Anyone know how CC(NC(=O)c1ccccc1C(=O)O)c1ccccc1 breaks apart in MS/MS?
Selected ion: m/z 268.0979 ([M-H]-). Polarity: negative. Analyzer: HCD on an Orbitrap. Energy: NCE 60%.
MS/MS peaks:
│ m/e │ I │ Ion │
│ 40.0187 │ 90 │ C2H2N- │
│ 41.9980 │ 100 │ CNO- │
│ 102.0342 │ 5 │ C7H4N- │
│ 118.0656 │ 8 │ C8H8N- │
│ 119.0495 │ 14 │ C8H7O- │
│ 120.0448 │ 22 │ C7H6NO- │
│ 131.0369 │ 50 │ C8H5NO- │
│ 146.0603 │ 29 │ C9H8NO- │
│ 209.0834 │ 6 │ C14H11NO- │
│ 224.1071 │ 19 │ C15H14NO- │
